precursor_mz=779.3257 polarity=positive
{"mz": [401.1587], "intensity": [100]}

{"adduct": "[2M+Na]+", "formula": "C21H22N4O3", "fragments": "401.1587 C21H22N4NaO3+", "instrument": "Bruker timsTOF Pro 2", "collision_energy": "20 eV", "ccs": "278.6"}
